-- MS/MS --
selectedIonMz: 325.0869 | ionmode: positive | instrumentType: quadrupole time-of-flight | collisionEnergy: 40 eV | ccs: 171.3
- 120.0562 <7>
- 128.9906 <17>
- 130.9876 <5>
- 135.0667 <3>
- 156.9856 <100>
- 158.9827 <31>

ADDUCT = [M+H]+
NEUTRAL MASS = 324.0789
FORMULA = C14H14ClFN4O2
FRAGMENTS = 156.9856 C7H3ClFO+, 135.0667 C6H7N4+, 128.9906 C6H3ClF+
SMILES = COC1CC(c2ncn[nH]2)N(C(=O)c2ccc(F)c(Cl)c2)C1
NAME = 5-[(2S,4R)-1-(3-chloro-4-fluorobenzoyl)-4-methoxypyrrolidin-2-yl]-1H-1,2,4-triazole
